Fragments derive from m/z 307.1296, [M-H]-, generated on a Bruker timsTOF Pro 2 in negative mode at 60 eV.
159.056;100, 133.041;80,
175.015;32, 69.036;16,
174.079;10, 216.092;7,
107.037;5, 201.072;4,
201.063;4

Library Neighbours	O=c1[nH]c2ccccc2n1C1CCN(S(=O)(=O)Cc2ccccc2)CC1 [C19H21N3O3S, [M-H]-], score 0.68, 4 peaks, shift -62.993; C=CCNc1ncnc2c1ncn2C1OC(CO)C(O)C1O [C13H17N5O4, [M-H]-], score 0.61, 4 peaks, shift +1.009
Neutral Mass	308.1372
Formula	C15H20N2O5
Fragments	216.092 C12H12N2O2-, 159.056 C9H7N2O-, 133.041 C7H5N2O-, 69.036 C4H5O-
Rdbe	7
Groups	ester, amide, methoxy, benzene ring
Smiles	CCC(C(=O)Nc1ccc(OC)c(NC(C)=O)c1)C(=O)OC
